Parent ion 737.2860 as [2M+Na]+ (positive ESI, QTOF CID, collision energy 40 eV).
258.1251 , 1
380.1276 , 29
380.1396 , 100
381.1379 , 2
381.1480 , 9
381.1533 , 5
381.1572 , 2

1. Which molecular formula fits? C19H20FN3O3
2. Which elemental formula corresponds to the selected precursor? C38H40F2N6NaO6+
3. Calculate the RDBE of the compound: 11
4. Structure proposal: O=C1CCCCC(C(=O)NCc2ccnc(Oc3ccc(F)cc3)c2)N1
5. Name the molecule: N-{[2-(4-fluorophenoxy)pyridin-4-yl]methyl}-7-oxoazepane-2-carboxamide
